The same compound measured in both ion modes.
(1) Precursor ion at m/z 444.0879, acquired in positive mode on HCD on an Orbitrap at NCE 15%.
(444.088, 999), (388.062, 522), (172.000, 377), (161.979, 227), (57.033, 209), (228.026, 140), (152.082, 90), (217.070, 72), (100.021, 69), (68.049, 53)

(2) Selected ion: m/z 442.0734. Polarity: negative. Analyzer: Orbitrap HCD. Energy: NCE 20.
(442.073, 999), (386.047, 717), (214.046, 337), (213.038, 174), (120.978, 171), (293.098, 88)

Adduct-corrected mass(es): 443.0806 from 444.0879 as [M+H]+, 443.0807 from 442.0734 as [M-H]-.
Elemental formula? C16H16F3N7OS2. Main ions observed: from the [M-H]- precursor, 386.047 C13H11F3N7S2-. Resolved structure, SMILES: CCC(=O)N(c1nnc(Sc2nn3c(C(F)(F)F)nnc3c(C)c2C)s1)C1CC1.
